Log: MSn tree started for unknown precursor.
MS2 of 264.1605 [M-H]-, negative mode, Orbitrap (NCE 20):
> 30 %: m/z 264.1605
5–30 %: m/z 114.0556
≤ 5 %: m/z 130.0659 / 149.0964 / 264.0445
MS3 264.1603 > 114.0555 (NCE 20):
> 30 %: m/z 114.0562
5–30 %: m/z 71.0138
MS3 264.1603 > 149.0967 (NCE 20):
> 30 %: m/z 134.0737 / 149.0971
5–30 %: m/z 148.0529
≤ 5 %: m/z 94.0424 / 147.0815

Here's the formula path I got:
C15H22NO3- -(C10H14O)-> C5H8NO2-
C15H22NO3- -(C5H9NO2)-> C10H13O-
- Which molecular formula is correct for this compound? C15H23NO3
- Proposed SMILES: CC(C)=CC1C(C(=O)NC2CC(C(=O)O)C2)C1(C)C
